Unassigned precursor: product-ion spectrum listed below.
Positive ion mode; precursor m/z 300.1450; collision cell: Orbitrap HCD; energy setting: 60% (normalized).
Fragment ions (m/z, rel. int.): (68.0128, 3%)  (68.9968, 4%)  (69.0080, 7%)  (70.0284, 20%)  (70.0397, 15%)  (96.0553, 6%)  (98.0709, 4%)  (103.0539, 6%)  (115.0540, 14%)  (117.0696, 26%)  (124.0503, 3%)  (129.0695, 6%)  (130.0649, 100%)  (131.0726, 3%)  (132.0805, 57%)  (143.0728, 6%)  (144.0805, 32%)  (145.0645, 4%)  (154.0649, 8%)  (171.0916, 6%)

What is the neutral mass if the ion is [M+H]+? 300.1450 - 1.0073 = 299.1377 Da.
How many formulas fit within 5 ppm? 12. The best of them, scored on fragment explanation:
C10H18ClN9 +1.2 ppm, 83%
C15H17N5O2 -1.7 ppm, 100%
C7H19ClFN9O -2.6 ppm, 87%
C15H17N5O2 accounts for the largest share of fragment intensity and is selected (-1.7 ppm, RDBE 10).
Taking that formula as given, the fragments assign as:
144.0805 C10H10N+, loss of C5H8N4O2
132.0805 C9H10N+, loss of C6H8N4O2
130.0649 C9H8N+, loss of C6H10N4O2
117.0696 C9H9+, loss of C6H9N5O2
70.0284 C3H4NO+, loss of C12H14N4O
Cleavage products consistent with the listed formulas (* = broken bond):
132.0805 *C1Cc2ccccc2CN1*
130.0649 *C1Cc2ccccc2CN1*
70.0284 *CC(*)C(N)=O
Record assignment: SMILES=CCn1nncc1C(=O)N1Cc2ccccc2CC1C(N)=O; formula=C15H17N5O2
